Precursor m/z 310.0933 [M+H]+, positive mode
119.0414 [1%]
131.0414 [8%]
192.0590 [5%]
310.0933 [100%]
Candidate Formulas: C13H13F2N5S (+0.2 ppm), C9H16ClF4N3O2 (-2.2 ppm), C11H20Cl2F3NO (-4.5 ppm); 25 CHNOPSFCl formulas within 5 ppm
Formula: C13H13F2N5S
Precursor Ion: C13H14F2N5S+
Fragments: 192.0590 C9H10N3S+, 131.0414 C5H5F2N2+
Smiles: s1c(C)c(C)c2c(NCc3nccn3C(F)F)ncnc12
Instrument: Orbitrap ID-X
Collision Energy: 15% (normalized)
